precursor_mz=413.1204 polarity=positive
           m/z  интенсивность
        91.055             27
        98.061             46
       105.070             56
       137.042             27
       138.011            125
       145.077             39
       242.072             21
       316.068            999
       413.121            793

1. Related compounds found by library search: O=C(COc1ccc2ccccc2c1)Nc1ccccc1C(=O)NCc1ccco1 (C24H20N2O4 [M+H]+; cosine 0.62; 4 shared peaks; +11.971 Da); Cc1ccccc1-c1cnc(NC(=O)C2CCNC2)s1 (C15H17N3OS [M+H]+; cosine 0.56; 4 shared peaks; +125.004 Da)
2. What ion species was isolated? [M+H]+
3. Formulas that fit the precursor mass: C21H21ClN4OS (+1.6 ppm), C16H23F3N2O3S2 (+7.0 ppm), C10H25FN4O8S2 (+8.1 ppm); 228 CHNOPSFCl formulas within 10 ppm
4. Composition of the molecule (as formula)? C21H21ClN4OS
5. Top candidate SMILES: Cc1ccc(C)c(-n2c(SCC3CCC(=O)N3)nnc2-c2ccccc2Cl)c1
6. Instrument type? Bruker timsTOF Pro 2
7. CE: 20/40/60 eV combined
8. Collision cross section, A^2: 187.5
